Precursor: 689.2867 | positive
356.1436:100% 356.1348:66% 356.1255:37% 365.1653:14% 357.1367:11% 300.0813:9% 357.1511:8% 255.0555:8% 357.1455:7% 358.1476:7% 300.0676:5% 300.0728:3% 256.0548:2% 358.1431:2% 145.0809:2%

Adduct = [2M+Na]+
Formula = C17H20FN3O3
Groups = amide, benzene ring, pyridine, aryl fluoride
Name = N-tert-butyl-2-[(6-fluoro-8-methyl-4-oxo-1,4-dihydroquinolin-3-yl)formamido]acetamide
Smiles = Fc1cc(C)c2[nH]cc(C(=O)NCC(=O)NC(C)(C)C)c(=O)c2c1
Instrument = Bruker timsTOF Pro 2
Collision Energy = 60 eV
Ccs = 249.1
